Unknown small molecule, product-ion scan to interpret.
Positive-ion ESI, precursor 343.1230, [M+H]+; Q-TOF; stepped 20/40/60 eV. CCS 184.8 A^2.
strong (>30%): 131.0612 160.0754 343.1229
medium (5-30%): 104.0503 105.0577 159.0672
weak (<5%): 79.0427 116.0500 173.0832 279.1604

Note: [M+H]+ assumed; M = 343.1230 - 1.0073 = 342.1157 Da.
Formula: C17H18N4O2S, +2.0 ppm, RDBE 11 (one of 79 candidates at 10 ppm).
Main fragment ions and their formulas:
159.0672 C8H7N4+, loss of C9H12O2S
79.0427 C5H5N+, loss of C12H14N3O2S
Suggested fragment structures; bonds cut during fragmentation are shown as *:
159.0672 *Nc1cc(-c2cccnc2)n[nH]1
79.0427 *c1cccnc1
In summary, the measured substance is CC(CS(=O)(=O)Nc1cc(-c2cccnc2)n[nH]1)c1ccccc1, of composition C17H18N4O2S.
